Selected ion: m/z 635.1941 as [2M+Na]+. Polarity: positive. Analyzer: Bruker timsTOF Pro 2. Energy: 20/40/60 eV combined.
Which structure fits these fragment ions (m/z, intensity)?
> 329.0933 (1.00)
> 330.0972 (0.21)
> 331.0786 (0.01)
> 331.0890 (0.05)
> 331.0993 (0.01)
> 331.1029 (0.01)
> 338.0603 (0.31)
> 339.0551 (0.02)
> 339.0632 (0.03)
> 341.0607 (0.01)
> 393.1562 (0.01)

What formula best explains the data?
C15H18N2O3S
For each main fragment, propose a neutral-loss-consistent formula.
329.0933 C15H18N2NaO3S+
